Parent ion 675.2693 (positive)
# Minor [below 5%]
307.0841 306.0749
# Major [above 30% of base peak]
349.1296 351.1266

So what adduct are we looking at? [2M+Na]+. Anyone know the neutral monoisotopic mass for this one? 326.1397. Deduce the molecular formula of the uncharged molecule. C16H23ClN2O3. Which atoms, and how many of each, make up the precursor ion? C32H46Cl2N4NaO6+. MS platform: Bruker timsTOF Pro 2. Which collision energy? 20/40/60 eV combined. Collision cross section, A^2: 256.2.
